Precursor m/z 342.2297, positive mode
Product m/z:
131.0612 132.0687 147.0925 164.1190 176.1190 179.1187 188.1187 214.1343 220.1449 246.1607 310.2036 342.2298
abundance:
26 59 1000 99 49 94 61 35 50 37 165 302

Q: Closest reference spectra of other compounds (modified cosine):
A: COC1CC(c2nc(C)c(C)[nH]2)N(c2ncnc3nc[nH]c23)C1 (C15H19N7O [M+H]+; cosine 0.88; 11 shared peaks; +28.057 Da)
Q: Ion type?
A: [M+H]+
Q: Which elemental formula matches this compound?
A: C19H27N5O
Q: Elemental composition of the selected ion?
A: C19H28N5O+
Q: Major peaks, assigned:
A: 310.2036 C18H24N5+; 220.1449 C12H18N3O+; 188.1187 C11H14N3+; 179.1187 C10H15N2O+; 176.1190 C10H14N3+; 164.1190 C9H14N3+; 147.0925 C9H11N2+; 132.0687 C8H8N2+
Q: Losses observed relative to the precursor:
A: CH4O (methanol) to 310.2036
Q: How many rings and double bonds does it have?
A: 9
Q: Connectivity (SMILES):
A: n1c(C2CC(OC)CN2c2nc(C)nc3c2CCCC3)[nH]c(C)c1C
Q: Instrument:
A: Bruker timsTOF Pro 2
Q: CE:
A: stepped 20/40/60 eV
Q: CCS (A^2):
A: 185.6
